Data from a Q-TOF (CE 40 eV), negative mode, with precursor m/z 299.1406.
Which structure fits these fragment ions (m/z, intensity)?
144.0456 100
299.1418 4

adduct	[M-H]-
formula	C17H20N2O3
rdbe	9
name	N-[(1-hydroxycyclohexyl)methyl]-4-oxo-1,4-dihydroquinoline-2-carboxamide
smiles	O=C(NCC1(O)CCCCC1)c1cc(=O)c2ccccc2[nH]1
